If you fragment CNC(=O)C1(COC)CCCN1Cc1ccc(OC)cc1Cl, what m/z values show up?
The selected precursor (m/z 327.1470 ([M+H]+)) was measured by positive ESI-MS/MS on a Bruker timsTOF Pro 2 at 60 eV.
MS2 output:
77.0388=0.03 "C6H5+"
89.0391=0.03 "C7H5+"
91.0547=0.28 "C7H7+"
98.9998=0.03 "C5H4Cl+"
105.0339=0.04 "C7H5O+"
112.0076=0.14 "C6H5Cl+"
125.0157=0.09 "C7H6Cl+"
140.0031=0.04 "C7H5ClO+"
155.0264=1.00 "C8H8ClO+"
Ion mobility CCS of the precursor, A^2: 174.8
